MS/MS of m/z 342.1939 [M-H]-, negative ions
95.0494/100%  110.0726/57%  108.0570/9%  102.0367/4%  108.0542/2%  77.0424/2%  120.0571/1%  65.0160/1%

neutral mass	343.2008
formula	C18H25N5O2
fragments	110.0726 C5H8N3-; 108.0570 C5H6N3-; 102.0367 C7H4N-; 95.0494 C6H7O-
groups	amide, urea, benzene ring, pyrazole
smiles	CCN(CC)C(=O)C(NC(=O)Nc1cc(C)nn1C)c1ccccc1
instrument	Bruker timsTOF Pro 2
collision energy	60 eV
ccs	192.1
